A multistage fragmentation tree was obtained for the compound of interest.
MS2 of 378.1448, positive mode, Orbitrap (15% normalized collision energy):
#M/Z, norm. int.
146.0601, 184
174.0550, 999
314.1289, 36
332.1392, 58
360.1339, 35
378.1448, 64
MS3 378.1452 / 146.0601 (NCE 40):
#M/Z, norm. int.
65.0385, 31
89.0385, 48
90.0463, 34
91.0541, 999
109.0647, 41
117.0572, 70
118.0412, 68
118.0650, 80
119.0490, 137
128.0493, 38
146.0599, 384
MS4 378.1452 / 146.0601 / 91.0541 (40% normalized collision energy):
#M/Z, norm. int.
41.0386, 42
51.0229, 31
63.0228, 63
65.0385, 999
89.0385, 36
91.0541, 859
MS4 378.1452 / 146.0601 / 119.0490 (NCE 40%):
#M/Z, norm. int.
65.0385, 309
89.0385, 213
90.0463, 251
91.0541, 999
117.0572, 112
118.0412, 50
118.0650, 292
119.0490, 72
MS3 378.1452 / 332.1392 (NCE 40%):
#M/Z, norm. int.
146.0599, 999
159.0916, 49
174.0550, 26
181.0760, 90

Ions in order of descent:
C21H20N3O4+, minus C12H12N2O3 gives C9H8NO+, minus C2HNO gives C7H7+
C21H20N3O4+, minus C12H12N2O3 gives C9H8NO+, minus CHN gives C8H7O+
C21H20N3O4+, minus CH2O2 gives C20H18N3O2+
Fragmented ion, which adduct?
[M+H]+
What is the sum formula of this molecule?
C21H19N3O4
Annotation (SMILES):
O=C(CN1Cc2ccccc2C1=O)NC(Cc1c[nH]c2ccccc12)C(=O)O
